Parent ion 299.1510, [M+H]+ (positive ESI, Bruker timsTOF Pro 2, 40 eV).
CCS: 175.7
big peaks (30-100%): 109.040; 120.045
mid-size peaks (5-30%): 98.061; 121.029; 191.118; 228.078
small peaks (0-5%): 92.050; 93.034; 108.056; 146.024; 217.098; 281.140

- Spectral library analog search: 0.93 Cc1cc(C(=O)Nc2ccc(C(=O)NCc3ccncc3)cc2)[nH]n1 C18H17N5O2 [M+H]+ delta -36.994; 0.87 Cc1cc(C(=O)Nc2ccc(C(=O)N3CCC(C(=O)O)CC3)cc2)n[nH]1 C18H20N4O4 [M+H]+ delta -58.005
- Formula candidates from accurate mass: C16H18N4O2 (+2.5 ppm), C8H23ClN8S (-5.9 ppm), C13H24F2O3S (+7.7 ppm); 29 CHNOPSFCl formulas within 10 ppm
- what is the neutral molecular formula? C16H18N4O2
- Give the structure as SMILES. c1cc(NC(=O)c2cc(C)n[nH]2)ccc1C(=O)N1CCCC1
